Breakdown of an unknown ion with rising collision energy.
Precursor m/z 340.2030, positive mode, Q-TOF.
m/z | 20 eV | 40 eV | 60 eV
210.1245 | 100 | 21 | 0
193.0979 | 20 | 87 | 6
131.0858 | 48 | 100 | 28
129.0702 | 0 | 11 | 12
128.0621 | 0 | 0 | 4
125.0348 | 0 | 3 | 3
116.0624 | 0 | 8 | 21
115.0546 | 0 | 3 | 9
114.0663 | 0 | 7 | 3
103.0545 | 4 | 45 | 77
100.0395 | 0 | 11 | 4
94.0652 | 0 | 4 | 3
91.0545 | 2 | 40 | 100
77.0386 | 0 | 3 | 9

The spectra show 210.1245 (C10H16N3O2+) as the strongest signal at low energy, with 91.0545 (C7H7+) taking its place at high energy.
- How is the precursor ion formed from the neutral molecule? [M+H]+
- Molecular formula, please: C20H25N3O2
- Structure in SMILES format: O=C(CCc1nnc(C2CCCC2)o1)NC1(c2ccccc2)CCC1
